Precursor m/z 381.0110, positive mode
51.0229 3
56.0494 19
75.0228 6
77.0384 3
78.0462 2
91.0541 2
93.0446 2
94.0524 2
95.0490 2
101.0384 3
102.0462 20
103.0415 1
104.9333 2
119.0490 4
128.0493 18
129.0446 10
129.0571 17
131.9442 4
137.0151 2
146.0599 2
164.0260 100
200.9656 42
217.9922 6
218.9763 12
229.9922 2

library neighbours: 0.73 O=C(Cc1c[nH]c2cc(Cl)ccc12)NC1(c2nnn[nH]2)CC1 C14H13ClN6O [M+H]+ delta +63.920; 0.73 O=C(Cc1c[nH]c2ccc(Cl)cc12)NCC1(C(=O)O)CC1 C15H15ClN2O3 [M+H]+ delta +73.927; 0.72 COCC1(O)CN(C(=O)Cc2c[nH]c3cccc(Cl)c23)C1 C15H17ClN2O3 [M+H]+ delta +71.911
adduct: [M+H]+
neutral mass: 380.0040
formula: C15H14BrClN4O
precursor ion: C15H15BrClN4O+
fragments: 200.9656 C6H6BrN2O+; 164.0260 C9H7ClN+; 128.0493 C9H6N+
smiles: Cc1c(Br)c(C(=O)NCc2cc3cc(Cl)ccc3[nH]2)nn1C
instrument: Orbitrap ID-X, MSn scans merged into one pseudo-MS2
collision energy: merged NCE 20/30/40/60
